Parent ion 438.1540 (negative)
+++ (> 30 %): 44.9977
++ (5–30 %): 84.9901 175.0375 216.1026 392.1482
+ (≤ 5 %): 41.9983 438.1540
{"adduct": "[M+HCOO]-", "formula": "C21H22F3NO3", "neutral_losses": "CH2O2 (formic acid from the adduct) to 392.1482", "groups": "amide, alcohol, benzene ring, trifluoromethyl", "smiles": "O=C(Cc1ccc(OC(F)(F)F)cc1)NC1CCC(O)(c2ccccc2)CC1", "instrument": "Orbitrap ID-X, MSn scans merged into one pseudo-MS2", "collision_energy": "merged NCE 15/20/40/60"}
